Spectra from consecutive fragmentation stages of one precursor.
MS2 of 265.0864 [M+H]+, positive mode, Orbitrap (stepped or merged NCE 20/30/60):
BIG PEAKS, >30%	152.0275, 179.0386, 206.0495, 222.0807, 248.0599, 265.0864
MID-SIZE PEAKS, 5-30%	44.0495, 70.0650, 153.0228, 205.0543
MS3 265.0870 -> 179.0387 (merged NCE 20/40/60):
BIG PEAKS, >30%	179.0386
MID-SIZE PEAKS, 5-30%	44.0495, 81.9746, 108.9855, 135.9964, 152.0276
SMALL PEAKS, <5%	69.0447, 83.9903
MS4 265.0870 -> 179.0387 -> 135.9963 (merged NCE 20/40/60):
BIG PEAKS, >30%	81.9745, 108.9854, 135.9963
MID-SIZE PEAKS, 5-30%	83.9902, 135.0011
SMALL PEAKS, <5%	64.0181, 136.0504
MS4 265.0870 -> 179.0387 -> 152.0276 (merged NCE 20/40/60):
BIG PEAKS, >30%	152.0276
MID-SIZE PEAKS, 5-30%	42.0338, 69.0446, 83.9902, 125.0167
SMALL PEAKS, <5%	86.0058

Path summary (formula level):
C10H13N6OS+ -(C3H6N2O)-> C7H7N4S+ -(C2H5N)-> C5H2N3S+
C10H13N6OS+ -(C3H6N2O)-> C7H7N4S+ -(CHN)-> C6H6N3S+
Formula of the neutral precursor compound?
C10H12N6OS
Structure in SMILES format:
NC(=O)N1CCN(c2ncnc3scnc23)CC1
